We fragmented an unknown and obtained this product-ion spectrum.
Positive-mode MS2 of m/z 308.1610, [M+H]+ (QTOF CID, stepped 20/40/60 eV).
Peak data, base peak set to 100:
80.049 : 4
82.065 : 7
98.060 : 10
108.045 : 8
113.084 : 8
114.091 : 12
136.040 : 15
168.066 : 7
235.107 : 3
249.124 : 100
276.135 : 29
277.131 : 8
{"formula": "C15H21N3O4", "smiles": "CNC(=O)C1(COC)CCCN1C(=O)c1cc(C2CC2)no1"}
